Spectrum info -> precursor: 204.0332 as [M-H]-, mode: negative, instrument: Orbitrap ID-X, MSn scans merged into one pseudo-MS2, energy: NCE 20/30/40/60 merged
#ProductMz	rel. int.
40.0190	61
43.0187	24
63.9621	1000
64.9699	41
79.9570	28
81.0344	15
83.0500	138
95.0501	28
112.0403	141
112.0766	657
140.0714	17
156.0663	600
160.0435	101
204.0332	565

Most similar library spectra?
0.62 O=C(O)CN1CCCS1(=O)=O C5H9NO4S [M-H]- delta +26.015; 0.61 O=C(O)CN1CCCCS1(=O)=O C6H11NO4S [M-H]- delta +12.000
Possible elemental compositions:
C10H8ClN3 (-1.0 ppm), C7H11NO4S (-2.0 ppm), C8H4FN5O (+2.4 ppm), C5H5F2N5O2 (-3.2 ppm), C8H12FNS2 (+4.7 ppm)
Empirical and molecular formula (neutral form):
C7H11NO4S
Main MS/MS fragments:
112.0766 C6H10NO-, 112.0403 C5H6NO2-, 63.9621 O2S-
Putative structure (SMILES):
O=C(O)C12CCCN1S(=O)(=O)CC2
